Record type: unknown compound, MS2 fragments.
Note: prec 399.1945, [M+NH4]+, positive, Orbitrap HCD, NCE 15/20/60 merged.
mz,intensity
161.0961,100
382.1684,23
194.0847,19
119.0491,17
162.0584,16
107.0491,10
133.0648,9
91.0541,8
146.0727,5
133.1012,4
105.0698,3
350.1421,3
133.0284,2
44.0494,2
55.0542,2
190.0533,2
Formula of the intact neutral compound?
C19H27NO5S
Resolved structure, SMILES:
COCCN(C(=O)C1CC(C)(C)Oc2ccccc21)C1CCS(=O)(=O)C1
